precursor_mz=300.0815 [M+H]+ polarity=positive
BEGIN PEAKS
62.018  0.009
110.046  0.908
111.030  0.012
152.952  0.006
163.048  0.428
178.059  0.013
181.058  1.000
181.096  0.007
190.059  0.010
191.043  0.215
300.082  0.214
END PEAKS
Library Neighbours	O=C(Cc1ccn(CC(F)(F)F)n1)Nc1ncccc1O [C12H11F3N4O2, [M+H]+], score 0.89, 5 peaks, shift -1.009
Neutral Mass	299.0742
Formula	C10H8F3N7O
Fragments	163.048 C6H6F3N2+, 110.046 C3H4N5+
Smiles	FC(F)(F)Cn1ccc(Cc2nc(-c3ncn[nH]3)no2)n1
Instrument	Orbitrap ID-X
Collision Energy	NCE 30%
